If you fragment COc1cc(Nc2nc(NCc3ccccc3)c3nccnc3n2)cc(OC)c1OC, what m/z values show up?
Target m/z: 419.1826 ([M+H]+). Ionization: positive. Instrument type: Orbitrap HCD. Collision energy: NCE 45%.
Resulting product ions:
[91.0542, 100] [236.0934, 11] [267.0991, 21] [295.0944, 19] [313.1048, 84] [343.1306, 7] [355.1306, 6] [357.1462, 16] [358.1538, 33] [361.1409, 7] [373.1413, 8] [375.1569, 5] [385.1412, 11] [389.1362, 41] [403.1520, 18] [419.1832, 34]
